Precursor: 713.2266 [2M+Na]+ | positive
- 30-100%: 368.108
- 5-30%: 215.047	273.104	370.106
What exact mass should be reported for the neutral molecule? 345.1181. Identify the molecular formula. C14H23N3O3S2. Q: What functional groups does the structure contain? sulfonamide; urea; pyrrolidine; thiophene. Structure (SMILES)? CC(C)(CNC(=O)N1CCCC1c1cccs1)NS(C)(=O)=O. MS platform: Bruker timsTOF Pro 2. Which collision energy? 60 eV. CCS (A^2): 253.2.
